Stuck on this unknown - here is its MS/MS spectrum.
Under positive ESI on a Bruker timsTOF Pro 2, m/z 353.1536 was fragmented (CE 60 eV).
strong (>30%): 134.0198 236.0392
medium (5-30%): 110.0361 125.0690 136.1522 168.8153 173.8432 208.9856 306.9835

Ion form [M+H]+; neutral M computed as 353.1536 - 1.0073 = 352.1463.
formula_candidates=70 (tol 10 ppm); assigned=C17H24N2O4S; error=+1.8 ppm; rdbe=7
Here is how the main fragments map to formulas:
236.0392 C11H10NO3S+, loss of C6H15NO
110.0361 C6H6O2+, loss of C11H19N2O2S
The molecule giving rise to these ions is Cc1cccc(S(=O)(=O)N2CCC(C3CCC(C(N)=O)O3)CC2)c1 (C17H24N2O4S).
